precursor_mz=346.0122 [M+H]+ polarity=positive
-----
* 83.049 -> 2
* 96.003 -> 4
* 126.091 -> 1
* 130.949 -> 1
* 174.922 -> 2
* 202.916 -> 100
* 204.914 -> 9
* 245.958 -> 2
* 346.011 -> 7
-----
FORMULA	C13H16BrNO3S
FRAGMENTS	202.916 C6H4BrOS+; 96.003 C5H4S+
SMILES	Cc1sc(C(=O)N2CCOCC23CCOC3)cc1Br
INSTRUMENT	Bruker timsTOF Pro 2
COLLISION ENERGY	40 eV
CCS	168.0
